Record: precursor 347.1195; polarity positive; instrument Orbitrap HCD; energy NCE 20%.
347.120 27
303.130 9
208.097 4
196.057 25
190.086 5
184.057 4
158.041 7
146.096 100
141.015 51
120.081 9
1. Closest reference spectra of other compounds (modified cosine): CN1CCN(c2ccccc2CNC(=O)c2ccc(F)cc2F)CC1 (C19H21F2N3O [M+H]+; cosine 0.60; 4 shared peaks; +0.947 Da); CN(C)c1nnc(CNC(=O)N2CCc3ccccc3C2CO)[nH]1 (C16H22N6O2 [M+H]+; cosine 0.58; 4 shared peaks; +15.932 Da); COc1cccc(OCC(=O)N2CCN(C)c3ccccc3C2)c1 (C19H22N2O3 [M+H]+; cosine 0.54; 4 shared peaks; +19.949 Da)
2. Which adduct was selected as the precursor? [M+H]+
3. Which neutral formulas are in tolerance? C15H20ClF5O (-0.2 ppm), C13H17ClF2N6O (+0.5 ppm), C12H26O7S2 (+0.7 ppm), C18H16F2N2O3 (-2.0 ppm); 47 CHNOPSFCl formulas within 5 ppm
4. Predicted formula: C18H16F2N2O3
5. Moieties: amide; carbamate; benzene ring; aryl fluoride
6. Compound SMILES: N(CC1CN(c2ccc(C)cc2)C(=O)O1)C(=O)c1c(F)cccc1F
